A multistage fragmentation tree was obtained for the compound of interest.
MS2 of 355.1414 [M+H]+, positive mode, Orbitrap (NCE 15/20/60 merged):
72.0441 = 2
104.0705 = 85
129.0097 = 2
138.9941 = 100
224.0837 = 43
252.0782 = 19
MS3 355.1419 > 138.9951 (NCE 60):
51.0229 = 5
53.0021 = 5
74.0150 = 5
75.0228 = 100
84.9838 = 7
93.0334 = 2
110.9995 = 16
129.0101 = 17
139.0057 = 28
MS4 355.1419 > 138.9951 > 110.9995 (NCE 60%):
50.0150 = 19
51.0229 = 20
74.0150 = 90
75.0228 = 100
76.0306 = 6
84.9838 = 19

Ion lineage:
C17H24ClN2O4+ -(C10H20N2O3)-> C7H4ClO+ -(CO)-> C6H4Cl+
{"formula": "C17H23ClN2O4", "smiles": "COC(=O)CCNC(=O)C(CC(C)C)NC(=O)c1ccc(Cl)cc1"}
